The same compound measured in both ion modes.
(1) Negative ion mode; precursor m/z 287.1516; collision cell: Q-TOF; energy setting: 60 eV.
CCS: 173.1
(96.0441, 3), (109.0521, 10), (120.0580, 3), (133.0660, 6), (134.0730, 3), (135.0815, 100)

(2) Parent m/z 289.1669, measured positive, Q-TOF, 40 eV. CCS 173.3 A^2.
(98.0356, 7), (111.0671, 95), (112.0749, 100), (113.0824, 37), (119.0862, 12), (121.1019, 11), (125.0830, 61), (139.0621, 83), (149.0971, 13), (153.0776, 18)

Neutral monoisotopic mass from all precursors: 288.1589 from 287.1516 as [M-H]-, 288.1596 from 289.1669 as [M+H]+.
Predicted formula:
C15H20N4O2
Assign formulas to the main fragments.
from the [M-H]- precursor, 135.0815 C9H11O-, 133.0660 C9H9O-, 109.0521 C4H5N4-
Which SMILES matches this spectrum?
Cc1cc(C)c(OCC(=O)Nc2nc(C)nn2C)c(C)c1
